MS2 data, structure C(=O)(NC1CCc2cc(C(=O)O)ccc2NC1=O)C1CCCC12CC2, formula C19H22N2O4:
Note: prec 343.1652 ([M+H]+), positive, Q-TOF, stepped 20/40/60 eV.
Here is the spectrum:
- intense: 95.0860 [C7H11+],176.0709 [C10H10NO2+],221.0924 [C11H13N2O3+]
- moderate: 123.0813 [C8H11O+],130.0653 [C9H8N+],132.0816 [C9H10N+],150.0558 [C8H8NO2+],158.0607 [C10H8NO+],247.0715 [C12H11N2O4+],325.1543 [C19H21N2O3+],343.1658 [C19H23N2O4+]
- faint: 93.0697 [C7H9+],115.0541 [C9H7+],117.0593 [C8H7N+]
CCS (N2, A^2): 185.9
